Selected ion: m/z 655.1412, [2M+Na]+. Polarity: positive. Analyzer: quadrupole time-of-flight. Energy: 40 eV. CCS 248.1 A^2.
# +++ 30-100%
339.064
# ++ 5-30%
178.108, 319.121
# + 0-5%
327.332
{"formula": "C14H18Cl2N2O2"}
